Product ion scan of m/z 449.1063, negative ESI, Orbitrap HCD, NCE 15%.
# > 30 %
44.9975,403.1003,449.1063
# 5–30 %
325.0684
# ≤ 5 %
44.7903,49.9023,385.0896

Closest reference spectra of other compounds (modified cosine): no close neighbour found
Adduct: [M+HCOO]-
Formulas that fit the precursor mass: C22H14F2N4O2 (-1.0 ppm), C24H18ClFN2O (-2.7 ppm), C21H21FO5S (-3.2 ppm); 97 CHNOPSFCl formulas within 5 ppm
Formula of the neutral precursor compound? C21H21FO5S
Fragmentation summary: 403.1003 C21H20FO5S-
Chemical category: Organic oxygen compounds > Organooxygen compounds > Carbohydrates and carbohydrate conjugates
Canonical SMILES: OCC1OC(c2ccc(F)c(Cc3cc4ccccc4s3)c2)C(O)C(O)C1O
Compound: Ipragliflozin
